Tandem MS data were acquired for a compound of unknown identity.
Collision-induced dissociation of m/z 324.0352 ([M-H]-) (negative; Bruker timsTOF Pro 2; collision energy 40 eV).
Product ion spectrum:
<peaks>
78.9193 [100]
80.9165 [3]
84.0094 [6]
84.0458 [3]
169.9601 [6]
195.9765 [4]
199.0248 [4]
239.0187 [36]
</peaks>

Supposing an [M-H]- ion, M works out to 324.0352 + 1.0073 = 325.0425 Da.
Elemental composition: C13H16BrN3O2, -0.3 ppm, RDBE 7.
Main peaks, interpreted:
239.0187 C10H12BrN2-, loss of C3H3NO2
195.9765 C8H7BrN-, loss of C5H8N2O2
169.9601 C6H5BrN-, loss of C7H10N2O2
84.0094 C3H2NO2-, loss of C10H13BrN2
78.9193 Br-, loss of C13H15N3O2; bromide
Solution: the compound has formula C13H16BrN3O2 and SMILES NC(=O)CC(=O)N1CCN(c2cccc(Br)c2)CC1.
